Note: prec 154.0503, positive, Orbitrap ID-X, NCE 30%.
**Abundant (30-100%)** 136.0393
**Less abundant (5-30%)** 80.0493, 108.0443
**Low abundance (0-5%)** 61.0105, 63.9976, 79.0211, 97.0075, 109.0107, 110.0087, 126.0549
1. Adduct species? [M+H]+
2. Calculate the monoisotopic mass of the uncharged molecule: 153.0426
3. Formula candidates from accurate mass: C7H7NO3 (+2.8 ppm), C5H9F2NS (+4.2 ppm), C4H8FNO4 (-4.7 ppm)
4. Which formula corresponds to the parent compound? C7H7NO3
5. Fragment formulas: 136.0393 C7H6NO2+, 126.0549 C6H8NO2+, 108.0443 C6H6NO+, 80.0493 C5H6N+
6. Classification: Benzene and substituted derivatives / Benzoic acids and derivatives
7. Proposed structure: c1ccc(O)c(N)c1C(=O)O
8. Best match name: 2-Amino-3-hydroxybenzoic acid
9. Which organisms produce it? Homo sapiens, Streptomyces chartreusis, Streptomyces antibioticus
